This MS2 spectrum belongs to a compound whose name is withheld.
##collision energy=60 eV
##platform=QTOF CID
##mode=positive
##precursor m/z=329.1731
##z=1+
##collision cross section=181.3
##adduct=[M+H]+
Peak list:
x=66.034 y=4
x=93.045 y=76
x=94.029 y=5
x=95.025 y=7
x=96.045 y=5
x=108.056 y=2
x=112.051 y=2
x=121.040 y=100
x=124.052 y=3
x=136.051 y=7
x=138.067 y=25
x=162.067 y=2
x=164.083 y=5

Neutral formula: C16H20N6O2
Structure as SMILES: CCOc1ccnc(N2CCN(C(=O)c3cncnc3C)CC2)n1
